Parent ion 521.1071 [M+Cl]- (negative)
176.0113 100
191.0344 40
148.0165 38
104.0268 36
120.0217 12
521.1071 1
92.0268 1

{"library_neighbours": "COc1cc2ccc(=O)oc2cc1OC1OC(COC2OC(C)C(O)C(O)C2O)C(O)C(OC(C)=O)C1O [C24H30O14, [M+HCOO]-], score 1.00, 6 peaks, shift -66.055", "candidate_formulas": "C21H26O13 (+0.7 ppm), C14H32ClN2O12P (-0.9 ppm), C20H24F2N4O6S (-1.6 ppm), C16H26ClF2N6O5P (+3.7 ppm), C14H28FN8O4PS2 (-4.0 ppm); 209 CHNOPSFCl formulas within 5 ppm", "formula": "C21H26O13", "fragments": "191.0344 C10H7O4-, 176.0113 C9H4O4-, 148.0165 C8H4O3-, 120.0217 C7H4O2-", "np_class": "Shikimates and Phenylpropanoids > Coumarins", "smiles": "COc1cc2ccc(=O)oc2cc1OC1OC(COC2OCC(O)C(O)C2O)C(O)C(O)C1O", "name": "Fabiatrin", "instrument": "Orbitrap ID-X, MSn scans merged into one pseudo-MS2", "collision_energy": "stepped or merged NCE 20/30/40/60"}
